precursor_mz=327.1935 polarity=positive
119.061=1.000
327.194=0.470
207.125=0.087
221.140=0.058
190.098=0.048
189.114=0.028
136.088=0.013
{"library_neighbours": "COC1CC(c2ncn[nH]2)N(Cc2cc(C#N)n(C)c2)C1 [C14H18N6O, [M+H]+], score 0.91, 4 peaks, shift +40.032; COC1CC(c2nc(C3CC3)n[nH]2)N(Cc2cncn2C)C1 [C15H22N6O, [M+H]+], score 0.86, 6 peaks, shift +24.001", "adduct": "[M+H]+", "formula": "C17H22N6O", "groups": "secondary amine, nitrile", "smiles": "C1CC(c2nc(C3CC3)n[nH]2)OC1CNCc1cc(C#N)n(C)c1", "instrument": "Bruker timsTOF Pro 2", "collision_energy": "20 eV", "ccs": "181.0"}
